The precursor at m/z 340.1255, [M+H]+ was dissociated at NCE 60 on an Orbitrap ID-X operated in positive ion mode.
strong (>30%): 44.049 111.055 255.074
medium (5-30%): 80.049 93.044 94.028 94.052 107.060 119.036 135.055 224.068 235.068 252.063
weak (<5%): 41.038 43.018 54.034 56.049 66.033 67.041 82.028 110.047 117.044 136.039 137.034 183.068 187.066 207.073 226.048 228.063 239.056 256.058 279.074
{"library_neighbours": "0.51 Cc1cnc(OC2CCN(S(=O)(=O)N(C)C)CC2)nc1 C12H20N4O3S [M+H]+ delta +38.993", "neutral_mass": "339.1195", "formula": "C16H16F3N3O2", "fragments": "255.074 C12H10F3N2O+, 135.055 C7H7N2O+, 111.055 C5H7N2O+, 94.052 C5H6N2+, 44.049 C2H6N+", "groups": "amide; primary amine; benzene ring; pyridine; trifluoromethyl", "smiles": "O(c1ccc(C(F)(F)F)cc1)c1ccc(NC(=O)CC(C)N)cn1"}
